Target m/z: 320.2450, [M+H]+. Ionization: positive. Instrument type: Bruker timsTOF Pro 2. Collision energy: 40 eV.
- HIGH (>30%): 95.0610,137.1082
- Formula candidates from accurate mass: C17H29N5O (+1.6 ppm), C14H30FN5O2 (-2.0 ppm), C16H33NO5 (+5.8 ppm), C14H33N5OS (-9.0 ppm); 7 CHNOPSFCl formulas within 10 ppm
- Which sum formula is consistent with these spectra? C17H29N5O
- Formula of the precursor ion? C17H30N5O+
- Determine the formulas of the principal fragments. 137.1082 C8H13N2+; 95.0610 C5H7N2+
- Functional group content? tertiary amine, urea, piperidine, pyrazole
- Can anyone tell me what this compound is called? 1-(1-{[3-methyl-1-(propan-2-yl)-1H-pyrazol-4-yl]methyl}piperidin-4-yl)-1,3-diazinan-2-one
- Write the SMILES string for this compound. Cc1nn(C(C)C)cc1CN1CCC(N2CCCNC2=O)CC1
